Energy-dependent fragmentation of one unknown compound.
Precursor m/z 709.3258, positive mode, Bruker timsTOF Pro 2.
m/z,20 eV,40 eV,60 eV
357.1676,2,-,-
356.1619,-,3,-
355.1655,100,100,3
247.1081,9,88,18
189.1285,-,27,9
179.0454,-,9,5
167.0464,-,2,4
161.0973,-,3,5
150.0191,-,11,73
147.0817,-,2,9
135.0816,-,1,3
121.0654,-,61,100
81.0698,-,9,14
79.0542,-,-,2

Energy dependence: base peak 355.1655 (C20H23N2O4+) at low CE -> 121.0654 (C8H9O+) at high CE.
Question: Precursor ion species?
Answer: [2M+H]+
Question: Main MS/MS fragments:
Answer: 355.1655 C20H23N2O4+; 247.1081 C13H15N2O3+; 189.1285 C13H17O+; 150.0191 C7H4NO3+; 121.0654 C8H9O+; 81.0698 C6H9+
Question: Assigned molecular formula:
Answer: C20H22N2O4
Question: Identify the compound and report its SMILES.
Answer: COc1ccc(C2CCCCCN2C(=O)c2ccc([N+](=O)[O-])cc2)cc1
